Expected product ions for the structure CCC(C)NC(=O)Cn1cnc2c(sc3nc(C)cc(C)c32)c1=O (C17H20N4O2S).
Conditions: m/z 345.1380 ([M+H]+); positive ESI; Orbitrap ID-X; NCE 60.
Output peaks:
118.0656 (4), 189.0492 (3), 216.0604 (19), 217.0441 (3), 232.0554 (100), 244.0553 (15), 245.0632 (5), 272.0506 (10), 289.0776 (7), 345.1410 (5)
